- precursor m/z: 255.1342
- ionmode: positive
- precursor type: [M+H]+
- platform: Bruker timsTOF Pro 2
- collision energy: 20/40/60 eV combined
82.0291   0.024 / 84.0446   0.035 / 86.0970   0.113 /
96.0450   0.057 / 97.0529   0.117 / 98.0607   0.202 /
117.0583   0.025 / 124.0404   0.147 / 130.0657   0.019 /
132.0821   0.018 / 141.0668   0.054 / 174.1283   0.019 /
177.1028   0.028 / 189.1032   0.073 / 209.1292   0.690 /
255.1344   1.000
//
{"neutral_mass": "254.1267", "precursor_ion": "C12H19N2O4+", "fragments": "209.1292 C11H17N2O2+, 189.1032 C11H13N2O+, 141.0668 C6H9N2O2+, 124.0404 C6H6NO2+, 98.0607 C5H8NO+, 97.0529 C5H7NO+, 96.0450 C5H6NO+, 86.0970 C5H12N+", "neutral_losses": "CH2O2 (formic acid (or H2O + CO)) to 209.1292", "formula": "C12H18N2O4", "rdbe": "5", "groups": "carboxylic acid, amide", "smiles": "Cc1nc(C)c(C(=O)NC(C(=O)O)C(C)(C)C)o1", "name": "2-[(2,4-dimethyl-1,3-oxazol-5-yl)formamido]-3,3-dimethylbutanoic acid"}
